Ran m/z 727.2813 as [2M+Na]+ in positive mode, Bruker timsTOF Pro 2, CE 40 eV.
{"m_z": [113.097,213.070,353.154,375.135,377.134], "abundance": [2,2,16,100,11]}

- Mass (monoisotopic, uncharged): 352.1457
- Neutral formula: C17H24N2O4S
- Total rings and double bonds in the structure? 7
- What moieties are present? amide, sulfonamide, benzene ring
- Assigned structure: CNS(=O)(=O)c1ccc2c(c1)N(C(=O)C1OCCC1C(C)C)CC2
